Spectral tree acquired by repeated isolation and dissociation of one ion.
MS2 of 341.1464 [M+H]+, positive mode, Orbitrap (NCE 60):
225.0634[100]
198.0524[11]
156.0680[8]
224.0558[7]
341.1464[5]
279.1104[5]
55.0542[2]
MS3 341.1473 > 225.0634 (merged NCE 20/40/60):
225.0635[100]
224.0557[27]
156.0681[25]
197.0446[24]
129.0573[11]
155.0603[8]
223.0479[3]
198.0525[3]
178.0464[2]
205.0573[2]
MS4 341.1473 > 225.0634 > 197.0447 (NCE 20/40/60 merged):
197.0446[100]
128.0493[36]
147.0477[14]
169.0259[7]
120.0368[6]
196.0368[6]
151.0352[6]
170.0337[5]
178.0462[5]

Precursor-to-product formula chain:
C17H20F3N2O2+ -(C6H12O2)-> C11H8F3N2+ -(CH2N)-> C10H6F3N+
Identify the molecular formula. C17H19F3N2O2
Suggested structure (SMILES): OCCOC1CCN(c2ccnc3cc(C(F)(F)F)ccc23)CC1
